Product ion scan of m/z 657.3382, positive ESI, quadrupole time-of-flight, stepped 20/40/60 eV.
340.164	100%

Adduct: [2M+Na]+
Formula: C17H23N3O3
